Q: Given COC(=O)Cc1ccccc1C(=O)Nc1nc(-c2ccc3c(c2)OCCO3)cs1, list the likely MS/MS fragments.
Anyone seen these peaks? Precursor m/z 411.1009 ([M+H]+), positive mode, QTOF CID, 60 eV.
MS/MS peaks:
+++ over 30%	149.061 [C9H9O2+] 119.050 [C8H7O+] 91.055 [C7H7+]
++ 5 to 30%	89.039 [C7H5+] 179.028 [C8H7N2OS+] 235.054 193.033
+ up to 5%	165.001 295.054 [C16H11N2O2S+] 117.034 [C8H5O+] 149.006 208.043 145.029 [C9H5O2+] 207.023 160.052 [C10H8O2+] 121.012 134.060 [C8H8NO+]
